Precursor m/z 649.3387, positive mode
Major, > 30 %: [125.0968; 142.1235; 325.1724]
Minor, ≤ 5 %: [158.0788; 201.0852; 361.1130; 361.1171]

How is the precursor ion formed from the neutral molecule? [2M+H]+
Elemental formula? C17H22F2N2O2
What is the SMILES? CC1(C)C(NC(=O)NCCc2cccc(F)c2F)C2CCOC21
MS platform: Bruker timsTOF Pro 2
CE: 40 eV
CCS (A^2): 246.3
